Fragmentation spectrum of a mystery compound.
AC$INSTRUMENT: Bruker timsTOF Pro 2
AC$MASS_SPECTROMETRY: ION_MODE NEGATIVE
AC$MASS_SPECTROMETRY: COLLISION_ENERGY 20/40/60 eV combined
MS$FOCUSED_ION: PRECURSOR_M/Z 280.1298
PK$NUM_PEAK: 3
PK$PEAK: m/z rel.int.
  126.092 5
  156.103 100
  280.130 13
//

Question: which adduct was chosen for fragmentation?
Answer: [M-H]-
Question: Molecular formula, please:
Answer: C13H19N3O4
Question: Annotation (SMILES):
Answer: CC(C(=O)Nc1ccn(CC(=O)O)n1)C1CCOCC1
